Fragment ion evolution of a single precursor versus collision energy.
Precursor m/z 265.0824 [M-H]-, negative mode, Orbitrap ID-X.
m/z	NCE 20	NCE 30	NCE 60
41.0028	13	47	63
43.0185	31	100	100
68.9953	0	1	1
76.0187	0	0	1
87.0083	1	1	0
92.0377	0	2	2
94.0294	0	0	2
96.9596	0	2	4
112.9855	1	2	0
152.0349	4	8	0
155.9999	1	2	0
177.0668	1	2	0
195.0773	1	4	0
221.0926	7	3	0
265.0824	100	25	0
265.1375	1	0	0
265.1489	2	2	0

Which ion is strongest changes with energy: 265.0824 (C12H13N2O5-) at the low end, 43.0185 (C2H3O-) at the high end.
Determine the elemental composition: C12H14N2O5
Resolved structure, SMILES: COc1ccc(C(=O)N2CCOC(C(=O)O)C2)cn1
